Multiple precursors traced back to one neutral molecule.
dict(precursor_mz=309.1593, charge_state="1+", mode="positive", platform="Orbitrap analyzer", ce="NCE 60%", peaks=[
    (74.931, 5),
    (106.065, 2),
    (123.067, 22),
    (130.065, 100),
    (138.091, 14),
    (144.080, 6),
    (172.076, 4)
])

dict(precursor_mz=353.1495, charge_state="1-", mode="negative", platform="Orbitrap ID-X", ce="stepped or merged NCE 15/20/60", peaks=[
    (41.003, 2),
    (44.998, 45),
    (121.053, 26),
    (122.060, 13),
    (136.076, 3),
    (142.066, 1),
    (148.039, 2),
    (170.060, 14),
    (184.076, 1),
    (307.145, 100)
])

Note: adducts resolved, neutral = 308.1520 from 309.1593 as [M+H]+; 308.1513 from 353.1495 as [M+HCOO]-.
FORMULA	C19H20N2O2
FRAGMENTS	from the [M+H]+ precursor, 172.076 C11H10NO+; 144.080 C10H10N+; 138.091 C8H12NO+; 130.065 C9H8N+; 123.067 C7H9NO+
SMILES	COc1ccc(C)cc1NC(=O)CCc1cccc2[nH]ccc12
NAME	3-(1H-INDOL-4-YL)-N-(2-METHOXY-5-METHYLPHENYL)PROPANAMIDE
